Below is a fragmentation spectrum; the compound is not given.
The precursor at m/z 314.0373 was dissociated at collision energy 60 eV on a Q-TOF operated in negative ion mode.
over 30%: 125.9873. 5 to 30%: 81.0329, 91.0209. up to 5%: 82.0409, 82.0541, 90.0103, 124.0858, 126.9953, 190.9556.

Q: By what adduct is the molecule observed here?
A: [M-H]-
Q: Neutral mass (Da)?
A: 315.0444
Q: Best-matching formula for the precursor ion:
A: C12H13ClN3O3S-
Q: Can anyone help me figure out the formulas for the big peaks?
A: 126.9953 C6H4ClO-
Q: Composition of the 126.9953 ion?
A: C6H4ClO-
Q: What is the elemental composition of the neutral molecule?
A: C12H14ClN3O3S
Q: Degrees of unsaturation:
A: 7
Q: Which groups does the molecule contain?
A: phenol, aniline nitrogen, sulfonamide, benzene ring, pyrazole, aryl chloride
Q: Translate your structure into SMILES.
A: CC(C)n1ccc(NS(=O)(=O)c2ccc(Cl)c(O)c2)n1
Q: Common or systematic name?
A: 4-chloro-3-hydroxy-N-[1-(propan-2-yl)-1H-pyrazol-3-yl]benzene-1-sulfonamide
